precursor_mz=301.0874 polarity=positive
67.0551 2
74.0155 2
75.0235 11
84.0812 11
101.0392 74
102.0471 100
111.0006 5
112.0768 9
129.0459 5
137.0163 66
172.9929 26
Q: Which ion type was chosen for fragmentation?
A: [M+H]+
Q: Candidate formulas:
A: C10H19ClFN2O3P (-1.5 ppm), C14H18Cl2N2O (+1.7 ppm), C13H12N6OS (+2.6 ppm), C12H22ClFOS2 (+5.5 ppm); 57 CHNOPSFCl formulas within 10 ppm
Q: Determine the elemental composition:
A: C14H18Cl2N2O
Q: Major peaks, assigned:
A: 137.0163 C8H6Cl+, 102.0471 C8H6+, 101.0392 C8H5+
Q: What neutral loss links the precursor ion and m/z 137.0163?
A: C6H13ClN2O
Q: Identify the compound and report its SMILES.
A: C(=O)(NC(C)c1cccc(Cl)c1Cl)C1CCC(N)C1
Q: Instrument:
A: Bruker timsTOF Pro 2
Q: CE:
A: 60 eV
Q: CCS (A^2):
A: 172.1
